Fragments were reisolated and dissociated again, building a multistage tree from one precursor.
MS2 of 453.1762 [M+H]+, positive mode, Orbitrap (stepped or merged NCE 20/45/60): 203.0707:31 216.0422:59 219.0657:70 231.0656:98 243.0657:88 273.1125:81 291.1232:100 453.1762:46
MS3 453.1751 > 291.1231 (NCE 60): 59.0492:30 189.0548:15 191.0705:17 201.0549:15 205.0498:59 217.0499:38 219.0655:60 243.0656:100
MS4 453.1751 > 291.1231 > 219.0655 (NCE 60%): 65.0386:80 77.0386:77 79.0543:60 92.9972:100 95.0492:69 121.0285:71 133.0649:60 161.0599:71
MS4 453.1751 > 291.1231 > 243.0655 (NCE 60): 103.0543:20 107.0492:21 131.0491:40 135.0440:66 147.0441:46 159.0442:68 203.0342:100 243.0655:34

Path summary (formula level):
C22H29O10+ -(C6H10O5)-> C16H19O5+ -(C4H8O)-> C12H11O4+
C22H29O10+ -(C6H10O5)-> C16H19O5+ -(C2H8O)-> C14H11O4+
Empirical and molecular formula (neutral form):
C22H28O10
Which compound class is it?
1-benzopyrans
Structure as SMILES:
COc1c2c(cc3oc(C)cc(=O)c13)OC(C(C)(C)OC1OC(CO)C(O)C(O)C1O)C2
What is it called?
5-O-Methylvisammioside
